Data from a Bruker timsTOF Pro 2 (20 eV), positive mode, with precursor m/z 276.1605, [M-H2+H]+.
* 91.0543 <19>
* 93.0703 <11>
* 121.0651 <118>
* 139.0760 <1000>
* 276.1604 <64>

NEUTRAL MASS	277.1678
CANDIDATE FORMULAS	C16H23NO3 (+3.9 ppm), C14H20FN5 (-5.1 ppm), C10H24N5O2P (+7.6 ppm), C11H21F2N5O (-9.2 ppm); 10 CHNOPSFCl formulas within 10 ppm
FORMULA	C16H23NO3
SMILES	CCC1OCCCC1C(=O)NCc1ccccc1OC
